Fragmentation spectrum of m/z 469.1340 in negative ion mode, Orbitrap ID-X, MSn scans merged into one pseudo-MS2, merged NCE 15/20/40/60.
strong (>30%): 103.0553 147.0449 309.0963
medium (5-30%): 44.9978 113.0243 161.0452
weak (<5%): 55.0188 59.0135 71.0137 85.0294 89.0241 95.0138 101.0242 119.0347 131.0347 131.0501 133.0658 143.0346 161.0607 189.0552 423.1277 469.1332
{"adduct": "[M+HCOO]-", "candidate_formulas": "C18H30Cl2N2O3S (+0.9 ppm), C13H20F3N8O3P (+2.3 ppm), C20H24O10 (-2.7 ppm), C12H25FN2O13 (+4.1 ppm); 118 CHNOPSFCl formulas within 5 ppm", "formula": "C20H24O10", "fragments": "309.0963 C15H17O7-, 161.0452 C6H9O5-, 147.0449 C9H7O2-, 103.0553 C8H7-, 44.9978 CHO2-", "class": "Lipids and lipid-like molecules > Saccharolipids", "smiles": "C=C(C(=O)OCC1OC(OC(=O)C=Cc2ccccc2)C(O)C(O)C1O)C(O)CO"}
